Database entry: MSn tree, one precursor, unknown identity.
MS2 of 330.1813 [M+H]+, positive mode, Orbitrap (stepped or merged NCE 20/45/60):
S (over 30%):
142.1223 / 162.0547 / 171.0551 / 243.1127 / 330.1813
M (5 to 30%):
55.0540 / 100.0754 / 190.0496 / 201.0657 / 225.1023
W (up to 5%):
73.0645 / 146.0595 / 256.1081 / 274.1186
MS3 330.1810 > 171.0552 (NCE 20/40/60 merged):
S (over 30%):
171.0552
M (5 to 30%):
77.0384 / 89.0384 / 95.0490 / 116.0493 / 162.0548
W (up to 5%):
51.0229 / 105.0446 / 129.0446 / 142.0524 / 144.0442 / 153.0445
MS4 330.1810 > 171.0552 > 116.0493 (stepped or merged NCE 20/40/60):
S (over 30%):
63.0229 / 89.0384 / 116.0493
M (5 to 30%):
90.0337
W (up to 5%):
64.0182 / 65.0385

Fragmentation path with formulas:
C18H24N3O3+ -(C8H17NO2)-> C10H7N2O+ -(C2HNO)-> C8H6N+
Question: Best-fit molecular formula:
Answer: C18H23N3O3
Question: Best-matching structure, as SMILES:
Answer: O=C(NCCCCN1CCOCC1)c1cc(=O)c2ccccc2[nH]1
